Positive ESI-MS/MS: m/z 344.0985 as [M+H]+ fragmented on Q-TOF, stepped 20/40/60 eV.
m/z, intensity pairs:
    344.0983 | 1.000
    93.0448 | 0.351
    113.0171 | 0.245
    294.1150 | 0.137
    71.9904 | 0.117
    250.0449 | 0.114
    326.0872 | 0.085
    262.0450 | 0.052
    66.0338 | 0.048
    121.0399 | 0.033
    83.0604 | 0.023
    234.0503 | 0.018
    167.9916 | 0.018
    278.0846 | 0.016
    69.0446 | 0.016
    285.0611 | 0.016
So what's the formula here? C16H14FN5OS. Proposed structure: N(C(=O)c1cnc(C)cn1)c1cc(F)ccc1Sc1nccn1C.
